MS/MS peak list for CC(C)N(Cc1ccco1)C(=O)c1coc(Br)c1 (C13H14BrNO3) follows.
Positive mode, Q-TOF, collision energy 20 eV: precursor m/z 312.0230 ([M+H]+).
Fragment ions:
s [over 30%]:
81.034 [C5H5O+] / 172.924 [C5H2BrO2+] / 243.997 [C9H11BrNO2+]
m [5 to 30%]:
164.071 [C9H10NO2+] / 173.955 [C5H5BrNO+] / 201.950 [C6H5BrNO2+] / 216.002 [C8H11BrNO+] / 312.024 [C13H15BrNO3+]
w [up to 5%]:
122.024 [C6H4NO2+]
